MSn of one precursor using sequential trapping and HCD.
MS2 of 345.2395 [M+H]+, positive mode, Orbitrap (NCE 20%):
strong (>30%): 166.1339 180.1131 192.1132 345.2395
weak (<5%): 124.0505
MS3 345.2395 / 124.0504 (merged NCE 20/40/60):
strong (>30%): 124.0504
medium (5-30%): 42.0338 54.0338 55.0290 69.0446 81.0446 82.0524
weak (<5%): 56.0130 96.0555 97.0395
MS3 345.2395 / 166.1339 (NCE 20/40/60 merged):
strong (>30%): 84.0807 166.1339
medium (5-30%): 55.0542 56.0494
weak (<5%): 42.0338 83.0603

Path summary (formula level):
C18H29N6O+, minus C13H23N3 gives C5H6N3O+
C18H29N6O+, minus C9H13N3O gives C9H16N3+
FORMULA	C18H28N6O
SMILES	Cc1c(NC(=O)N2CCC(c3ccnn3C)CC2)cnn1CC(C)C
